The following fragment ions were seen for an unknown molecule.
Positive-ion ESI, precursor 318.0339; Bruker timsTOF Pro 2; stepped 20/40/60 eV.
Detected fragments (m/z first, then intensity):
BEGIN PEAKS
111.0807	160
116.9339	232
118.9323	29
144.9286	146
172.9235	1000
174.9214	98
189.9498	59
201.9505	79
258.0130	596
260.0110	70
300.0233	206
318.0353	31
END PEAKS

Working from [M+H]+: M = 318.0339 - 1.0073 = 317.0266 Da.
Elemental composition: C12H16BrNO4, +1.1 ppm, RDBE 5.
Fragments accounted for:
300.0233 C12H15BrNO3+, loss of water (H2O)
258.0130 C10H13BrNO2+, loss of acetic acid (C2H4O2)
201.9505 C6H5BrNO2+, loss of C6H12O2
189.9498 C5H5BrNO2+, loss of C7H12O2
172.9235 C5H2BrO2+, loss of C7H15NO2
144.9286 C4H2BrO+, loss of C8H15NO3
116.9339 C3H2Br+, loss of C9H15NO4
111.0807 C7H11O+, loss of C5H6BrNO3
Parts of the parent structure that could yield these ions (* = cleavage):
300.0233 *C(=O)CC(CC(C)C)NC(=O)c1coc(Br)c1
258.0130 *C(CC(C)C)NC(=O)c1coc(Br)c1
201.9505 *C(*)NC(=O)c1coc(Br)c1
189.9498 *NC(=O)c1coc(Br)c1
Our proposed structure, CC(C)CC(CC(=O)O)NC(=O)c1coc(Br)c1, matches the formula C12H16BrNO4.
